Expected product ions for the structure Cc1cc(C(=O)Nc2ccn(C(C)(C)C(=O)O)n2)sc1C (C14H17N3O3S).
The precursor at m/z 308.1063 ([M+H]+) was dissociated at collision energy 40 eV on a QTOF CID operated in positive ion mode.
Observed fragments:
S [>30%]	110.0357 / 113.0427 / 139.0221 / 204.0595
M [5-30%]	79.0545 / 150.0674 / 244.0909 / 290.0953
Collision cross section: 174.7
